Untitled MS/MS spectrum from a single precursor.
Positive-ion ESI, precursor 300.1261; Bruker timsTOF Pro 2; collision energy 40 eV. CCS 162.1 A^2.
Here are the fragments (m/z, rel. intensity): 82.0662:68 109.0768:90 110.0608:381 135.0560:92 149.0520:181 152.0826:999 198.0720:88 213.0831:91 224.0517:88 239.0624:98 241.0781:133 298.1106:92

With [M+H]+ as the ion type, we get M = 300.1261 - 1.0073 = 299.1188.
With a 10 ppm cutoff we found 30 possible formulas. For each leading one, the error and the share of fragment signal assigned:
C12H15F2N5O2 -1.9 ppm, 100%
C15H14FN5O +2.0 ppm, 100%
C13H19FN3O2P -3.6 ppm, 93%
C10H17N7O2S +8.0 ppm, 100%
Fragments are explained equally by C15H14FN5O and C12H15F2N5O2; identified formula C15H14FN5O (+2.0 ppm, RDBE 11).
Assigned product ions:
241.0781 C14H10FN2O+, loss of CH5N3
239.0624 C14H8FN2O+, loss of CH7N3
152.0826 C7H10N3O+, loss of C8H5FN2
149.0520 C8H6FN2+, loss of C7H9N3O
135.0560 C7H7N2O+, loss of C8H8FN3
So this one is 2-[3-(2-amino-6-hydroxypyrimidin-4-yl)pyrrolidin-1-yl]-5-fluorobenzonitrile, C15H14FN5O, with SMILES N#Cc1cc(F)ccc1N1CCC(c2cc(O)nc(N)n2)C1.
